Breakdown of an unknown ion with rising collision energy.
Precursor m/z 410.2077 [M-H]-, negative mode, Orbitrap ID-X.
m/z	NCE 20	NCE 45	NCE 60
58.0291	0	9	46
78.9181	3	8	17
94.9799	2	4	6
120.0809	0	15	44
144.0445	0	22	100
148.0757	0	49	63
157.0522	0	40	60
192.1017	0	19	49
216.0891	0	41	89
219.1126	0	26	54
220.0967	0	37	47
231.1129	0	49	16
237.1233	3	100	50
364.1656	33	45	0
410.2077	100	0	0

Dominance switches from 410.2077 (C23H28N3O4-) to 144.0445 (C9H6NO-) across the collision energy range.
Q: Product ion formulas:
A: 364.1656 C21H22N3O3-; 237.1233 C12H17N2O3-; 231.1129 C13H15N2O2-; 220.0967 C12H14NO3-; 219.1126 C12H15N2O2-; 216.0891 C12H12N2O2-; 192.1017 C11H14NO2-; 157.0522 C10H7NO-
Q: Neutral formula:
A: C23H29N3O4
Q: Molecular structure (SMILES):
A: CCOC(=O)c1c(C)[nH]c(CCC(=O)NCCc2c[nH]c3ccc(OC)cc23)c1C
Q: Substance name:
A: ETHYL 5-(2-{[2-(5-METHOXY-1H-INDOL-3-YL)ETHYL]CARBAMOYL}ETHYL)-2,4-DIMETHYL-1H-PYRROLE-3-CARBOXYLATE
